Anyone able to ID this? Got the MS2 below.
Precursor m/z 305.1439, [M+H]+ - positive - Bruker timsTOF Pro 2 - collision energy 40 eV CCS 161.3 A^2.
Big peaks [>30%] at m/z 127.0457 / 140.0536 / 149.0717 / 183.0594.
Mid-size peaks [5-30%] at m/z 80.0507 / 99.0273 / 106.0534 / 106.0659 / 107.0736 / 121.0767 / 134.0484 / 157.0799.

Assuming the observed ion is [M+H]+, M is 305.1439 - 1.0073 = 304.1366 Da.
32 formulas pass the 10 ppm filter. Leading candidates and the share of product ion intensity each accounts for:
C12H21FN4O2S -1.0 ppm, 100%
C13H25N2O2PS -2.7 ppm, 100%
C15H20N4OS +2.8 ppm, 100%
Result: C15H20N4OS (+2.8 ppm, RDBE 8). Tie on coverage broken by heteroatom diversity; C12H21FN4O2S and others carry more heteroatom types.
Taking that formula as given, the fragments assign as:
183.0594 C8H11N2OS+, loss of C7H10N2
157.0799 C7H13N2S+, loss of C8H8N2O
149.0717 C8H9N2O+, loss of C7H12N2S
140.0536 C7H10NS+, loss of C8H11N3O
134.0484 C7H6N2O+, loss of C8H15N2S
127.0457 C6H9NS+, loss of C9H12N3O
106.0659 C7H8N+, loss of C8H13N3OS
Fragment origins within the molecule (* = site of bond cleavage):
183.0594 *C(=O)NCCc1sc(C)nc1C
157.0799 *NCCc1sc(C)nc1C
149.0717 *C(=O)NC(C)c1ccncc1
140.0536 *CCc1sc(C)nc1C
Assigned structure c1(C(C)NC(=O)NCCc2sc(C)nc2C)ccncc1; molecular formula C15H20N4OS.
